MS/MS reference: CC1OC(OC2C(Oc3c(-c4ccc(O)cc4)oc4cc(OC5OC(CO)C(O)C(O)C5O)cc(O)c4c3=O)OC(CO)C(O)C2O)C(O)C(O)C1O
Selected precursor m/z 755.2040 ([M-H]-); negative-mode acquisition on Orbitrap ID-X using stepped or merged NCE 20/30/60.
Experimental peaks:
151.0034 3 C7H3O4-
227.0339 16
255.0285 68 C14H7O5-
283.0233 100 C15H7O6-
284.0311 26 C15H8O6-
285.0390 10 C15H9O6-
446.0842 11 C21H18O11-
593.1507 8 C27H29O15-
